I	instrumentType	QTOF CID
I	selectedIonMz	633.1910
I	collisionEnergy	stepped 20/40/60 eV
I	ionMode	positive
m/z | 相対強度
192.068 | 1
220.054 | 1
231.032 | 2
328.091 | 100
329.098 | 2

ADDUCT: [2M+Na]+
NEUTRAL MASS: 305.1012
FORMULA: C14H15N3O5
FRAGMENTS: 328.091 C14H15N3NaO5+
